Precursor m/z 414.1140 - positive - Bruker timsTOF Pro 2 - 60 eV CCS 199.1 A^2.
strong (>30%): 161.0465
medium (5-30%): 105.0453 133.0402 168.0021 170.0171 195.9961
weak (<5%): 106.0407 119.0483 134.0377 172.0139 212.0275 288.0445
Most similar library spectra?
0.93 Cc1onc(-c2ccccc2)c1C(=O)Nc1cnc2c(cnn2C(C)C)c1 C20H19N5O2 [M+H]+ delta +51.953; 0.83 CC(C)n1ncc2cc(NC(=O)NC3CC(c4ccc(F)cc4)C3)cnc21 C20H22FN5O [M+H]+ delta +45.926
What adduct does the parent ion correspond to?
[M+H]+
Which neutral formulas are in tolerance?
C17H18ClF2N5O3 (+0.2 ppm), C19H22Cl2FN3O2 (-1.4 ppm), C16H26F2NO3PS2 (+1.8 ppm), C20H17ClFN5O2 (+3.0 ppm); 191 CHNOPSFCl formulas within 10 ppm
Identify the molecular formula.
C20H17ClFN5O2
Assigned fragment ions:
195.9961 C9H4ClFNO+; 170.0171 C8H6ClFN+; 168.0021 C8H4ClFN+
Which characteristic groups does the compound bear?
amide, benzene ring, pyridine, pyrazole, aryl fluoride, aryl chloride
Structure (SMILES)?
c1ccc(F)c(-c2noc(C)c2C(=O)Nc2cnc3c(cnn3C(C)C)c2)c1Cl
